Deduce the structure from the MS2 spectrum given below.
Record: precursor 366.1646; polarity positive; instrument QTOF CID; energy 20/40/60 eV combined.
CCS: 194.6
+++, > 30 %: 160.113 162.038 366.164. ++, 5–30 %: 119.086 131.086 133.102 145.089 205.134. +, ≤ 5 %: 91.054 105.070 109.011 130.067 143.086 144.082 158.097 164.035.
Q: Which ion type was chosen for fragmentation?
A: [M+H]+
Q: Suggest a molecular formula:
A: C21H23N3OS
Q: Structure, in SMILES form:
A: Cc1ccc2c(c1)CCN(CC(=O)NCCc1nc3ccccc3s1)C2
